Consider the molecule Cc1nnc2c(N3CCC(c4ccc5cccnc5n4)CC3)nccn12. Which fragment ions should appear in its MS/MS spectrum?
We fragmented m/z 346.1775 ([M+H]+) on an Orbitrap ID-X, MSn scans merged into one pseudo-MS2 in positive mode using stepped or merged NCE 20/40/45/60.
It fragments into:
ProductMz,relative abundance [%],Annotation
68.0242,4.7,
109.0507,12.8,
129.0446,4.1,C8H5N2+
131.0602,4.5,C8H7N2+
135.0664,14.5,C6H7N4+
168.0681,22.3,C11H8N2+
169.0760,7.6,C11H9N2+
171.0916,44.4,C11H11N2+
181.0759,20.6,C12H9N2+
182.0838,5.8,C12H10N2+
183.0916,8.7,C12H11N2+
195.0915,6.7,C13H11N2+
197.1072,79.7,C13H13N2+
212.1182,13.1,C13H14N3+
303.1353,3.6,C17H15N6+
346.1769,100.0,C19H20N7+
